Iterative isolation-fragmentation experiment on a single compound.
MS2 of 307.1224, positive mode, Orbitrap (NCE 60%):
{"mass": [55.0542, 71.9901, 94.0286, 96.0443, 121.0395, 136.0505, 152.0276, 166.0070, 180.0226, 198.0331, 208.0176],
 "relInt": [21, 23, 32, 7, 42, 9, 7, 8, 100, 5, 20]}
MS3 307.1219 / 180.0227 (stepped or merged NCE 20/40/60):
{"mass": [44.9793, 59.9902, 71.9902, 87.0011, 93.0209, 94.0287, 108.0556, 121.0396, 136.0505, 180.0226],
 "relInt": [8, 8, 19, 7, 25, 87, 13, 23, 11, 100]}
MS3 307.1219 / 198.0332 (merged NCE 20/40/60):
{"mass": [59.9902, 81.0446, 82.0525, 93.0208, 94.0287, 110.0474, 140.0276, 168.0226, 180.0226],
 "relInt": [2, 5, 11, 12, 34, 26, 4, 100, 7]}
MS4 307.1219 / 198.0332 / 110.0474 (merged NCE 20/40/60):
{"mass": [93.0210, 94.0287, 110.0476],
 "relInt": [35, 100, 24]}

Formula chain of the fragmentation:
C14H19N4O2S+, minus C7H13NO gives C7H6N3OS+
1. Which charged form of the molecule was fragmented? [M+H]+
2. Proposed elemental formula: C14H18N4O2S
3. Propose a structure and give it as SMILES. NC(=O)CSc1nnc(-c2ccco2)n1C1CCCCC1
